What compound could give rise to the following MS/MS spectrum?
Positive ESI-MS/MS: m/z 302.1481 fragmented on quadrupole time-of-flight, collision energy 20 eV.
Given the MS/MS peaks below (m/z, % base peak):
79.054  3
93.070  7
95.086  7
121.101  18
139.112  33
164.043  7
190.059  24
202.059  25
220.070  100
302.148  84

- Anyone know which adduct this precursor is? [M+H]+
- Elemental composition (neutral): C14H18F3N3O
- Translate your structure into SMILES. FC(F)(F)c1ccnc(NC2CCOC3(CCCC3)C2)n1
